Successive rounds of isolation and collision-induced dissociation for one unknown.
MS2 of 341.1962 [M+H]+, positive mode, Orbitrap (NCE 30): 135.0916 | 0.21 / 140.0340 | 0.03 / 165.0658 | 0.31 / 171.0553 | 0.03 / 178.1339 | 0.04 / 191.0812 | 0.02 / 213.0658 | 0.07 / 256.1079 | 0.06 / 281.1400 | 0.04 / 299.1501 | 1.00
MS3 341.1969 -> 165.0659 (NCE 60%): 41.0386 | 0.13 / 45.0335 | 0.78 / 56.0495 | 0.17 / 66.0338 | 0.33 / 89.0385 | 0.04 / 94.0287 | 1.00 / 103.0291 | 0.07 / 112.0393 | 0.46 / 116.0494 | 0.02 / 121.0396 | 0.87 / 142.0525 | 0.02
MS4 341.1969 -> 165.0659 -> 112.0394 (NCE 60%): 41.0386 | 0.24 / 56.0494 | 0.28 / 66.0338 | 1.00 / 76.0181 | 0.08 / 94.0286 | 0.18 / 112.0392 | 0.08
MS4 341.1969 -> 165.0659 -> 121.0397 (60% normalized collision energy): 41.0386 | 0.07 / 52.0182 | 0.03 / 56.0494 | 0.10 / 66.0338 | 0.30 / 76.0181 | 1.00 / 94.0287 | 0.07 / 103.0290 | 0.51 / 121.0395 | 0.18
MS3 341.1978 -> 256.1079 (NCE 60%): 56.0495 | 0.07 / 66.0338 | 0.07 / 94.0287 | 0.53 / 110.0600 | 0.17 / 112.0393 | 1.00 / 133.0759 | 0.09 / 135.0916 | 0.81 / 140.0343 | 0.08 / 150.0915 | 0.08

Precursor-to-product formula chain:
C19H25N4O2+ -(C11H16N2)-> C8H9N2O2+ -(C3H3N)-> C5H6NO2+
C19H25N4O2+ -(C11H16N2)-> C8H9N2O2+ -(C2H4O)-> C6H5N2O+
Formula	C19H24N4O2
Smiles	Cc1ccnc(N2CCN(C(=O)c3cccc(OC(C)C)n3)CC2)c1
